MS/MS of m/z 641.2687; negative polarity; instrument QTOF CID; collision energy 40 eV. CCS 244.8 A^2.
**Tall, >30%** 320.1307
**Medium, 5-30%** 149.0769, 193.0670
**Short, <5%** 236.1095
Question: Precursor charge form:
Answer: [2M-H]-
Question: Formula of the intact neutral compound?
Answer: C17H20FNO4
Question: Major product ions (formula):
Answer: 320.1307 C17H19FNO4-; 193.0670 C11H10FO2-; 149.0769 C10H10F-
Question: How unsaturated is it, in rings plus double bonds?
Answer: 8
Question: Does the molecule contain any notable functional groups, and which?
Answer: carboxylic acid, amide, benzene ring, morpholine, aryl fluoride
Question: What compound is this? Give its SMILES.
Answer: O=C(O)CC1CN(C(=O)C2(c3cccc(F)c3)CCC2)CCO1
Question: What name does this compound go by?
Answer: 2-{4-[1-(3-fluorophenyl)cyclobutanecarbonyl]morpholin-2-yl}acetic acid
